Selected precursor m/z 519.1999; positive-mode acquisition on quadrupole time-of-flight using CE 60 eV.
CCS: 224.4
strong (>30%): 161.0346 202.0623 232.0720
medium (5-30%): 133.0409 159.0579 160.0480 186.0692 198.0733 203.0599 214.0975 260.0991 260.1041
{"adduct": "[2M+H]+", "formula": "C13H13N3O3", "fragments": "260.1041 C13H14N3O3+, 232.0720 C11H10N3O3+, 214.0975 C12H12N3O+, 202.0623 C10H8N3O2+, 161.0346 C8H5N2O2+, 133.0409 C7H5N2O+", "smiles": "O=C(c1ccc2[nH]c(=O)[nH]c2c1)N1CCC12COC2"}
